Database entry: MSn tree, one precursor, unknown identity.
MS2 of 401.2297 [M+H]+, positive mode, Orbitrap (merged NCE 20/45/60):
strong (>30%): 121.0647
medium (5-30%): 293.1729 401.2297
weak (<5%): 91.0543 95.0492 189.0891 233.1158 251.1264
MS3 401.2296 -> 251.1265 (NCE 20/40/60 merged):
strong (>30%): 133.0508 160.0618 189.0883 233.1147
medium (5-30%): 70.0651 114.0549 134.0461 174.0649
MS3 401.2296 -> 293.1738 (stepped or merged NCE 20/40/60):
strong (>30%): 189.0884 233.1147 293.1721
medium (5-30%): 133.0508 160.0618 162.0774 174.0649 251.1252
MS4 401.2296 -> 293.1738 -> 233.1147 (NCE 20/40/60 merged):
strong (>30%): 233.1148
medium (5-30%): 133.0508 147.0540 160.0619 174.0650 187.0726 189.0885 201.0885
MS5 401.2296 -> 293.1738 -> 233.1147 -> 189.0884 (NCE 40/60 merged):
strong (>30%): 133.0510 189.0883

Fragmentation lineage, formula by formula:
C20H29N6O3+ -(C7H8O)-> C13H21N6O2+ -(C3H8O)-> C10H13N6O+ -(C2H4O)-> C8H9N6+
Suggest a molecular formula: C20H28N6O3. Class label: Organoheterocyclic compounds > Imidazopyrimidines > Purines and purine derivatives. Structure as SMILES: c1cc(CNc2nc(N(CCO)CCO)nc3c2ncn3C(C)C)ccc1OC.
